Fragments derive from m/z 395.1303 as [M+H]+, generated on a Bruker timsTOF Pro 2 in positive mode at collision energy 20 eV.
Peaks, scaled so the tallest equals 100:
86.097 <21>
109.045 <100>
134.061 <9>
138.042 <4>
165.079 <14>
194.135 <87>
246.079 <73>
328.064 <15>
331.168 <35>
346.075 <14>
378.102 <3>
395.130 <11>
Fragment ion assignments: 109.045 C7H6F+; 86.097 C5H12N+
If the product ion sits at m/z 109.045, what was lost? C9H14N6O3S
What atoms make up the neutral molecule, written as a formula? C16H19FN6O3S
Identify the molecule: 1-(2-fluorophenyl)-N-{3-methyl-1-[3-(4H-1,2,4-triazol-3-yl)-1,2,4-oxadiazol-5-yl]butyl}methanesulfonamide
Give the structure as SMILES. CC(C)CC(NS(=O)(=O)Cc1ccccc1F)c1nc(-c2nnc[nH]2)no1
